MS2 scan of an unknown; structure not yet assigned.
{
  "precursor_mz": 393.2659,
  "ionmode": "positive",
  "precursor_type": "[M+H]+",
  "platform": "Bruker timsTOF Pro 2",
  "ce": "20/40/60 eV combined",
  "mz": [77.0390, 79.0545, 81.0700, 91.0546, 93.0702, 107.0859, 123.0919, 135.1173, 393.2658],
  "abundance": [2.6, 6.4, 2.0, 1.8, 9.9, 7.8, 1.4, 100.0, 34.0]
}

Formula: C24H32N4O
Groups: amide, aniline nitrogen, benzene ring, pyrazole
Smiles: Cc1nn(C)c(C)c1CC(=O)Nc1ccccc1NC12CC3CC(CC(C3)C1)C2
